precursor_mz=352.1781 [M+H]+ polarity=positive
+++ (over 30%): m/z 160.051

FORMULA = C19H21N5O2
FRAGMENTS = 160.051 C8H6N3O+
SMILES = Cc1ccn2ncc(C(=O)N3CCC(Oc4ncccc4C)CC3)c2n1
INSTRUMENT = Bruker timsTOF Pro 2
COLLISION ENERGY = 40 eV
CCS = 187.8
